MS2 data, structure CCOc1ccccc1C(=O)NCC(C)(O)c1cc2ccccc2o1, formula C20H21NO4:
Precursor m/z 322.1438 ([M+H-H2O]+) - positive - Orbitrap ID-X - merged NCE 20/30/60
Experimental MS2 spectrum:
55.0175:3[C3H3O+] 65.0382:3[C5H5+] 91.0538:5[C7H7+] 93.0695:11[C7H9+] 103.0538:9[C8H7+] 106.0647:6[C7H8N+] 121.0280:42[C7H5O2+] 121.0644:46[C8H9O+] 131.0487:10[C9H7O+] 149.0593:100[C9H9O2+] 322.1439:19[C20H20NO3+]
